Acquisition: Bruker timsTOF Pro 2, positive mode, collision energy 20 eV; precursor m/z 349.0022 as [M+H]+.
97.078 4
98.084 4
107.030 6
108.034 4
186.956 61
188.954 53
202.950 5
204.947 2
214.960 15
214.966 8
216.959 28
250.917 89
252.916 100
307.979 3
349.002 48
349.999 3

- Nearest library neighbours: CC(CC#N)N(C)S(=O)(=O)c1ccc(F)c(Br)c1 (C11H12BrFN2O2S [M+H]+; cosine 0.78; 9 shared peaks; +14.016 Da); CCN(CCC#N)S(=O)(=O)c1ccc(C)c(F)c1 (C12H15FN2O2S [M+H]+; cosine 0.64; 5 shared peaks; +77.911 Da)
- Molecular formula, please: C12H14BrFN2O2S
- Top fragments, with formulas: 250.917 C7H5BrFO2S+; 186.956 C7H5BrF+; 107.030 C7H4F+; 98.084 C5H10N2+; 97.078 C5H9N2+
- Which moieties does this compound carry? nitrile, sulfonamide, benzene ring, aryl fluoride, aryl bromide
- What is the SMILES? Cc1cc(F)c(Br)cc1S(=O)(=O)N(C)C(C)CC#N
